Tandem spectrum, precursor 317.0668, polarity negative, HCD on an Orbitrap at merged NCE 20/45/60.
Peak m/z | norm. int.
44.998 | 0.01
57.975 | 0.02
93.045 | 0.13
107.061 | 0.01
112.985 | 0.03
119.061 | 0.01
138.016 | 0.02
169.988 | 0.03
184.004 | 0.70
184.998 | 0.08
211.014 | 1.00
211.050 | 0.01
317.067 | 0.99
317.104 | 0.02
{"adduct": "[M-H]-", "candidate_formulas": "C9H20ClN2O6P (-2.1 ppm), C11H15ClN4O5 (+3.1 ppm), C15H12F2N4S (-3.1 ppm), C13H15FO8 (-3.2 ppm); 40 CHNOPSFCl formulas within 5 ppm", "formula": "C15H12F2N4S", "rdbe": "11", "smiles": "Fc1cc(F)c2nc(NC3CN(c4ccccn4)C3)sc2c1"}
